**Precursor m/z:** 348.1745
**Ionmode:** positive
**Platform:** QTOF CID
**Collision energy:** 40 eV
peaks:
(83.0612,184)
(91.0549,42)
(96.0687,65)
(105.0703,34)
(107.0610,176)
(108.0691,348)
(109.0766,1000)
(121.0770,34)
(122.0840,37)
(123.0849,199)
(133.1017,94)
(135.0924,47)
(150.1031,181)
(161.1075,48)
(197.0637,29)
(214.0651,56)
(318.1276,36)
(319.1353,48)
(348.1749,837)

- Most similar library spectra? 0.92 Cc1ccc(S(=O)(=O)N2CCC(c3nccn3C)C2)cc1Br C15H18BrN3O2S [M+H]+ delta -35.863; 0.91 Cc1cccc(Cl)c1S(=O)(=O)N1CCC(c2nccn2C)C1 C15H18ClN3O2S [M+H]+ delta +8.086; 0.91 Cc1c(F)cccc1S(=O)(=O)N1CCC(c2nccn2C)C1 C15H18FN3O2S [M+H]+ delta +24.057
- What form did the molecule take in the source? [M+H]+
- Possible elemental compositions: C18H25N3O2S (+1.4 ppm), C16H30NO3PS (-3.4 ppm), C13H25F4N3OS (+5.1 ppm), C11H25F3N5O2P (-7.4 ppm); 51 CHNOPSFCl formulas within 10 ppm
- Suggest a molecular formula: C18H25N3O2S
- Characteristic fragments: 91.0549 = benzyl/tropylium
- Proper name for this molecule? 2-{1-[4-(butan-2-yl)benzenesulfonyl]pyrrolidin-3-yl}-1-methyl-1H-imidazole
- SMILES: CCC(C)c1ccc(S(=O)(=O)N2CCC(c3nccn3C)C2)cc1
